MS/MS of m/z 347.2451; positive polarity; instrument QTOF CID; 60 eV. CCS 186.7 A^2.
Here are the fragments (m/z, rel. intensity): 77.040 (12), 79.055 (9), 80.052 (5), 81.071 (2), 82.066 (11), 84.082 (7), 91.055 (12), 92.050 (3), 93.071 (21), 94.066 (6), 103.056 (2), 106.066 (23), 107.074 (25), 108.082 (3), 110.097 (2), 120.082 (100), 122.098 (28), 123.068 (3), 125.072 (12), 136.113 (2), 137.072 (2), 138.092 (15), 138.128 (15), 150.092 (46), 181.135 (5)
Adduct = [M+H]+
Formula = C19H30N4O2
Smiles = C=C(C)CN1CCC(NC(=O)NCc2c(C)cc(C)nc2OC)CC1
